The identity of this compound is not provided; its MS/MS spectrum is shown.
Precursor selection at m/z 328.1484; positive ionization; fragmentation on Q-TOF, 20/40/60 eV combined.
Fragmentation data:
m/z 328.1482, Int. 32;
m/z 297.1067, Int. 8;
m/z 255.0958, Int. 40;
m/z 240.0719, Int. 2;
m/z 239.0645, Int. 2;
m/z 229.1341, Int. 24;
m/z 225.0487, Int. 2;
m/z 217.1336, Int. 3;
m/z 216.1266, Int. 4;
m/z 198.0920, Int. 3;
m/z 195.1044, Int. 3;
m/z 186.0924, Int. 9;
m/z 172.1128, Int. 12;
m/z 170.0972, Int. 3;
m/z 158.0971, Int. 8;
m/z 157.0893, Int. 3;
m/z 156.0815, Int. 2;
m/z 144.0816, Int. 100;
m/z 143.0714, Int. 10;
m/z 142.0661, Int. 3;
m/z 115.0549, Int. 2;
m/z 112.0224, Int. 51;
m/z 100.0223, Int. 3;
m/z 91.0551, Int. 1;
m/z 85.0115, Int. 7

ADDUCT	[M+H]+
FORMULA	C18H21N3OS
SMILES	Cc1ncsc1CN(C)C(=O)CCc1c[nH]c2c(C)cccc12
